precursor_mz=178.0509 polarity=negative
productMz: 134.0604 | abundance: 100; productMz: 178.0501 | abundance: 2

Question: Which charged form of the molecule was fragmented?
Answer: [M-H]-
Question: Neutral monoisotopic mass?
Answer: 179.0582
Question: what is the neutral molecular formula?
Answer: C9H9NO3
Question: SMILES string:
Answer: CNC(=O)c1cccc(C(=O)O)c1
Question: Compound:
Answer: 3-(methylcarbamoyl)benzoic Acid
Question: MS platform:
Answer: Orbitrap ID-X
Question: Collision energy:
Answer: NCE 30
